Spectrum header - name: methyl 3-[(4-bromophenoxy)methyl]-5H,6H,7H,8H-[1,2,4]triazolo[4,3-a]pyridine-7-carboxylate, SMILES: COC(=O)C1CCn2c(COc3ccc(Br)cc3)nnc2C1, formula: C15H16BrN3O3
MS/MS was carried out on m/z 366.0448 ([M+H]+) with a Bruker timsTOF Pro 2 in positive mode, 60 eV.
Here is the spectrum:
DOMINANT (over 30%):
136.087
INTERMEDIATE (5 to 30%):
134.072	180.077	194.093	195.101
MINOR (up to 5%):
78.034	95.060	162.067
